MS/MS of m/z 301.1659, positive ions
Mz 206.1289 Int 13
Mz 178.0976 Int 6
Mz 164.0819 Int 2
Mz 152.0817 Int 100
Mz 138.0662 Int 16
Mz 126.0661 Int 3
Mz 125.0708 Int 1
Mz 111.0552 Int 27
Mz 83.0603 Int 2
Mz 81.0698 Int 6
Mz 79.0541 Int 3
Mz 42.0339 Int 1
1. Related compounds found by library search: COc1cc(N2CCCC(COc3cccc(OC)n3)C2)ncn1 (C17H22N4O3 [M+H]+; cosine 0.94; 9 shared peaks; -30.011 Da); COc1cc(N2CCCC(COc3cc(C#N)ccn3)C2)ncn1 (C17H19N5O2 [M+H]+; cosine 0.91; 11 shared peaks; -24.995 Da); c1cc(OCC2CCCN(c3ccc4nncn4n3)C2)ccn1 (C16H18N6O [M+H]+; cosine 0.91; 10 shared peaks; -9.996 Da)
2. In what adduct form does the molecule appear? [M+H]+
3. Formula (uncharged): C16H20N4O2
4. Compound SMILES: Cn1ccnc(N2CCCC(COc3ccncc3)C2)c1=O
5. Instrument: Orbitrap ID-X
6. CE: NCE 60%
